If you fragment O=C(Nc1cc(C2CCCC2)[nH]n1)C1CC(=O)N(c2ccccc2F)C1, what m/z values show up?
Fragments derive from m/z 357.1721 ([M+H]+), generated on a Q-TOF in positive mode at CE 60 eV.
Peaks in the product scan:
77.0385 258 C6H5+
84.0558 87 C3H6N3+
120.0561 126 C6H6N3+
124.0562 737 C7H7FN+
138.0667 116 C6H8N3O+
152.1187 144 C8H14N3+
188.1188 999 C11H14N3+
206.1292 104 C11H16N3O+
Collision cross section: 190.6
